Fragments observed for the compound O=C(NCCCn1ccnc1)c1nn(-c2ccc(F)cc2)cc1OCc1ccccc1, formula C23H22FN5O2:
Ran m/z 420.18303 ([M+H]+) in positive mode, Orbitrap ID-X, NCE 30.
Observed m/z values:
91.05409 24; 159.09149 2; 205.04073 9; 261.09061 38; 262.09848 34; 295.08749 3; 352.14505 100; 420.18216 4
